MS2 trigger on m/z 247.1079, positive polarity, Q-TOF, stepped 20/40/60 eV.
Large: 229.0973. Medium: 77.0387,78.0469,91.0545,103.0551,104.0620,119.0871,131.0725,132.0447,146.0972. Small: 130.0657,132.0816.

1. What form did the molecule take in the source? [M+H]+
2. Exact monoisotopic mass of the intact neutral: 246.1004
3. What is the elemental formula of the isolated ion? C13H15N2O3+
4. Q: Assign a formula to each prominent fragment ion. 229.0973 C13H13N2O2+; 104.0620 C8H8+; 91.0545 C7H7+
5. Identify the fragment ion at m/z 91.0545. C7H7+
6. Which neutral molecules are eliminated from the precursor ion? H2O (water) to 229.0973
7. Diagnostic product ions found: 91.0545 = benzyl/tropylium, 77.0387 = phenyl
8. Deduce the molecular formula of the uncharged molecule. C13H14N2O3
9. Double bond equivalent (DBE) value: 8
10. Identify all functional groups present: carboxylic acid, phenol, benzene ring, pyrazole
11. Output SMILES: CC(C)c1ccc(-n2cc(O)c(C(=O)O)n2)cc1
